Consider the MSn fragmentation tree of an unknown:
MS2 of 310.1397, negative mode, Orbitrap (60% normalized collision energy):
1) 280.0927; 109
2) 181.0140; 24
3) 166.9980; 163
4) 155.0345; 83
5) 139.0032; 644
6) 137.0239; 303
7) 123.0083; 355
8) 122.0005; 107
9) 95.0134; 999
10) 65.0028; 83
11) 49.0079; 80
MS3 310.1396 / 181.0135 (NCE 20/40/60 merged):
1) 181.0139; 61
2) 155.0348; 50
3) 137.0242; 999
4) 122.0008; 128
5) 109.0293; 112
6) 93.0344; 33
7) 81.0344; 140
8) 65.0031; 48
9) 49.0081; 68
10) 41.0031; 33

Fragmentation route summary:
C14H20N3O5-, minus C6H15N3 gives C8H5O5-
adduct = [M-H]-
formula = C14H21N3O5
smiles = COc1cc(C(=O)OCCCCN=C(N)N)cc(OC)c1O
name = Leonurine
main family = Lamiaceae
